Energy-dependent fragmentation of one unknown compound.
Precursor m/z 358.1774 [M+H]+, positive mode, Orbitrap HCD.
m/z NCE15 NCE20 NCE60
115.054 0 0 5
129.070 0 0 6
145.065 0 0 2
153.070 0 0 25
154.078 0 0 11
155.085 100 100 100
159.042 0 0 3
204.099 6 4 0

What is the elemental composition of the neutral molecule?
C22H22F3N
Structure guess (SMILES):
CC(NCCCc1cccc(C(F)(F)F)c1)c1cccc2ccccc12
Best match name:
Cinacalcet
